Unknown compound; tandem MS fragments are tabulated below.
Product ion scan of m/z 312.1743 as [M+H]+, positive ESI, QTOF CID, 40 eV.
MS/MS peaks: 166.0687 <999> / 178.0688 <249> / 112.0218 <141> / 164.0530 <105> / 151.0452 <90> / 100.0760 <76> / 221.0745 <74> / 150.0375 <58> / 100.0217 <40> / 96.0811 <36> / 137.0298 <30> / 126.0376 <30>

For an [M+H]+ ion, the uncharged species has mass 312.1743 - 1.0073 = 311.1670 Da.
At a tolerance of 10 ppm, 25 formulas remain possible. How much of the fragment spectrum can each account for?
C15H25N3O2S +0.9 ppm, 100%
C13H27FNO4P +2.7 ppm, 10%
C8H22FN9OS +5.8 ppm, 97%
C13H24F3N3S +8.7 ppm, 13%
C11H21N9S +9.5 ppm, 92%
Coverage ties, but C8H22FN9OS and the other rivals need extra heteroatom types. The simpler C15H25N3O2S is right (+0.9 ppm; RDBE 5).
Product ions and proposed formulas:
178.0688 C10H12NS+, loss of C5H14N2O2
166.0687 C9H12NS+, loss of C6H14N2O2
164.0530 C9H10NS+, loss of C6H16N2O2
151.0452 C8H9NS+, loss of C7H17N2O2
112.0218 C5H6NS+, loss of C10H20N2O2
Which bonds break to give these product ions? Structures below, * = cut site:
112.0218 *Cc1nc(C)cs1
Conclusion: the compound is CN(C(=O)N1CCC(O)(Cc2nc(C)cs2)CC1)C(C)C, formula C15H25N3O2S.
